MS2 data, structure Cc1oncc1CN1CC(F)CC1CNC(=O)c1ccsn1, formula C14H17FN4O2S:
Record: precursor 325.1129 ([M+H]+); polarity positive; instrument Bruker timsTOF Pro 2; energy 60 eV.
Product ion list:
```
67.042/8
68.050/27
80.050/24
82.065/41
83.991/20
96.045/9
102.072/77
111.986/100
113.981/7
212.065/2
213.050/12
```
Ion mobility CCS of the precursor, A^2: 170.0
